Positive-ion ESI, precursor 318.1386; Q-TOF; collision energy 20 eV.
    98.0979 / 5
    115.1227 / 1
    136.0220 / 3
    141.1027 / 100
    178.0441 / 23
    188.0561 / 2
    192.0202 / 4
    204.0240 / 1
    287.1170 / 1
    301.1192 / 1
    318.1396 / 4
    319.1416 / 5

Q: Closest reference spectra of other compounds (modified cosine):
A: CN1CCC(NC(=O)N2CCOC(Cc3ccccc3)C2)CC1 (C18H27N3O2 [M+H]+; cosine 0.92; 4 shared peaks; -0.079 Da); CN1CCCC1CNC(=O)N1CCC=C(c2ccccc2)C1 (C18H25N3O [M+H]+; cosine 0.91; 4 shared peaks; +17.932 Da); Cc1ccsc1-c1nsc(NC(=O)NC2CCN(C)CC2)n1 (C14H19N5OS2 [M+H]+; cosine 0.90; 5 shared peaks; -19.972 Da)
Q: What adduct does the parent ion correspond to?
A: [M+H]+
Q: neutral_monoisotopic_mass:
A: 317.1310
Q: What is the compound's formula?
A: C15H19N5OS
Q: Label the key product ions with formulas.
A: 178.0441 C8H8N3S+, 141.1027 C7H13N2O+, 98.0979 C6H12N+
Q: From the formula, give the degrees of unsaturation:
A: 9
Q: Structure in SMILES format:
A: CN1CCC(NC(=O)Nc2nc(-c3ccccc3)ns2)CC1
